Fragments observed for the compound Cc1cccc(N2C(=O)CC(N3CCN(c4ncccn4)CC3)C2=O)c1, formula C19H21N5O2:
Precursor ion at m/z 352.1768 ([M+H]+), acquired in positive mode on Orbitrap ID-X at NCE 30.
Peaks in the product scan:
122.071 (76.6) C6H8N3+
148.087 (6.4) C8H10N3+
165.113 (8.7) C8H13N4+
188.071 (5.1) C11H10NO2+
191.129 (31.7) C10H15N4+
199.098 (2.8) C11H11N4+
217.109 (100.0) C11H13N4O+
324.182 (7.5) C18H22N5O+
352.177 (17.4) C19H22N5O2+
